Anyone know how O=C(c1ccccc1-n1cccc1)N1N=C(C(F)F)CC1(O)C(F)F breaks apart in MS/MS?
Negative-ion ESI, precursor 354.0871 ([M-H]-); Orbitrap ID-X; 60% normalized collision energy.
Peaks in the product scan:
strong (>30%): 49.0078 66.0343 77.0026 82.0092 117.0151 190.0653 218.0601 286.0676
medium (5-30%): 41.9980 50.0031 69.0140 97.0089 142.0654 147.0168 154.0654 182.0715
